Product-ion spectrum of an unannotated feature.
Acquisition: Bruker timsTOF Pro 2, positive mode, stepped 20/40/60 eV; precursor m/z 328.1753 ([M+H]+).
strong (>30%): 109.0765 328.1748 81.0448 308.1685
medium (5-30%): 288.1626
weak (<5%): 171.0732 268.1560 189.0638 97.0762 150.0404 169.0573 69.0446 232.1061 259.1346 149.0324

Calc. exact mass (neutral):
327.1671
Any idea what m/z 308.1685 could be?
C15H20F2N5+
Losses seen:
FH (hydrogen fluoride) to 308.1685
Formula:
C15H20F3N5
Double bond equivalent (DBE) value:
7
Functional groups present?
secondary amine, imidazole, pyrazole, trifluoromethyl
Identify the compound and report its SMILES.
CCn1nccc1CNCC1CCc2nc(C(F)(F)F)cn2C1
Library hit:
[(1-ethyl-1H-pyrazol-5-yl)methyl]({[2-(trifluoromethyl)-5H,6H,7H,8H-imidazo[1,2-a]pyridin-6-yl]methyl})amine
